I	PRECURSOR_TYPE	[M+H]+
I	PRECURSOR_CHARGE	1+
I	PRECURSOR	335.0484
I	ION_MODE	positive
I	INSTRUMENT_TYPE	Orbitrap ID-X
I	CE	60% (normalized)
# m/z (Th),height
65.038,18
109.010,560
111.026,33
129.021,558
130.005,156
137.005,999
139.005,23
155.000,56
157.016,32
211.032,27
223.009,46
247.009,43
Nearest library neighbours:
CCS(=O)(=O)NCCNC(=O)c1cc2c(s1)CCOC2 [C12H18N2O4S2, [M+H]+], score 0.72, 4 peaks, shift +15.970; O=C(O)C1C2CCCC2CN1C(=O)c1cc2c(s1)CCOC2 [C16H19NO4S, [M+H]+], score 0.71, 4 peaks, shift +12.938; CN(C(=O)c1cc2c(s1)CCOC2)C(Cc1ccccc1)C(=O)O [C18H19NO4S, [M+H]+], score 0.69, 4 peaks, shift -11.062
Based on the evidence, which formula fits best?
C13H11ClN6OS
Which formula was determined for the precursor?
C13H12ClN6OS+
Determine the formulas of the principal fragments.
247.009 C12H8ClN2S+; 155.000 C6H4ClN2O+; 137.005 C7H5OS+; 129.021 C5H6ClN2+; 109.010 C6H5S+
SMILES:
O=C(CC(c1ccsc1)n1cnnn1)Nc1ccc(Cl)cn1
